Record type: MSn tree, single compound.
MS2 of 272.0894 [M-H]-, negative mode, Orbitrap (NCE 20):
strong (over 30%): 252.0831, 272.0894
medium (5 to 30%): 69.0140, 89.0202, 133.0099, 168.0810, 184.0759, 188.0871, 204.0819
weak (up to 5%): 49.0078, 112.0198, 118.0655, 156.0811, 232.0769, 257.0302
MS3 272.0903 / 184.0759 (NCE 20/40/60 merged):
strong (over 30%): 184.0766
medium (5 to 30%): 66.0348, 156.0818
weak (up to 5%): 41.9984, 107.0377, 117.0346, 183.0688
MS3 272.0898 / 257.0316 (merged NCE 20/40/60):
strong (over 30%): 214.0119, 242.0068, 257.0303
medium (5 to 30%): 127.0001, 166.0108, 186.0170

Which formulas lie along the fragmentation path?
C13H13F3NO2-, minus CH3F3O gives C12H10NO-
Question: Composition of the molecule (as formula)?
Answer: C13H14F3NO2
Question: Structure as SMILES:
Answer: O=C(O)C1CN(Cc2ccccc2)CC1C(F)(F)F
Question: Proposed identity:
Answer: 1-benzyl-4-(trifluoromethyl)pyrrolidine-3-carboxylic acid
